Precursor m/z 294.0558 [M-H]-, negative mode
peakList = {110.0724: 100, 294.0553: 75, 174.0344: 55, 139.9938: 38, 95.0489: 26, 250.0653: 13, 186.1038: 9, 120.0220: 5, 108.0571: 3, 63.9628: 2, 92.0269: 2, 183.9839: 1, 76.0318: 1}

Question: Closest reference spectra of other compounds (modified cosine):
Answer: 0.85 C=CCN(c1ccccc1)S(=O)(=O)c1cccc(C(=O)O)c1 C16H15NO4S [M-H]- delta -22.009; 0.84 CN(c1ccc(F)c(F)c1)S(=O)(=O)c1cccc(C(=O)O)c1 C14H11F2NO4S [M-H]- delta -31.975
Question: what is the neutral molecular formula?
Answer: C12H13N3O4S
Question: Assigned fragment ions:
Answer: 250.0653 C11H12N3O2S-; 174.0344 C5H8N3O2S-; 139.9938 C4H2N3OS-; 110.0724 C5H8N3-; 95.0489 C6H7O-
Question: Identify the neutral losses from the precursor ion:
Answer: CO2 (carbon dioxide) to 250.0653
Question: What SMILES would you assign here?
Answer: Cc1cc(NS(=O)(=O)c2cccc(C(=O)O)c2)n(C)n1
Question: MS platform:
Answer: Bruker timsTOF Pro 2
Question: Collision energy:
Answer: 20/40/60 eV combined
Question: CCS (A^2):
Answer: 164.0
